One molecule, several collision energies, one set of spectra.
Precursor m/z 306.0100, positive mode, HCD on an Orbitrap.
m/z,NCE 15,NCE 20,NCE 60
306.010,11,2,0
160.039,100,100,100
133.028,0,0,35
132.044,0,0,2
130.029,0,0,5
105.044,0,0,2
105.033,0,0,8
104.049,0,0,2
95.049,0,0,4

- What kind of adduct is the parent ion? [M+H]+
- Write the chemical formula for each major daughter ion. 160.039 C9H6NO2+, 133.028 C8H5O2+
- So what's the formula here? C13H8ClN3O2S
- Elucidated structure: O=C1c2ccccc2C(=O)N1CSc1ccc(Cl)nn1
- Chemical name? 2-{[(6-chloro-3-pyridazinyl)sulfanyl]methyl}-1H-isoindole-1,3(2H)-dione
